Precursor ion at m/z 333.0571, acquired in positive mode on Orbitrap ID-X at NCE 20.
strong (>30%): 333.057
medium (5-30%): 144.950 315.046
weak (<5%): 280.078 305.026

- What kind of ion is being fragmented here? [M+H]+
- Which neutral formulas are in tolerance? C15H13ClN4OS (-0.1 ppm), C12H13F5O3S (-2.2 ppm), C11H16Cl2F2N2O3 (-2.4 ppm), C9H17O11P (-3.1 ppm), C17H14Cl2N2O (+4.5 ppm); 48 CHNOPSFCl formulas within 5 ppm
- Chemical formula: C15H13ClN4OS
- Peak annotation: 315.046 C15H12ClN4S+; 305.026 C13H10ClN4OS+; 280.078 C15H12N4S+; 144.950 C5H2ClOS+
- NEUTRAL_LOSSES: H2O (water) to 315.046, C2H4 (ethylene) to 305.026
- Sum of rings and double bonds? 11
- Which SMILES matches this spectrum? c1cc(NC(=O)c2ccc(Cl)s2)c2nnc(C3CCC3)n2c1
- Putative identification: 5-CHLORO-N-{3-CYCLOBUTYL-[1,2,4]TRIAZOLO[4,3-A]PYRIDIN-8-YL}THIOPHENE-2-CARBOXAMIDE
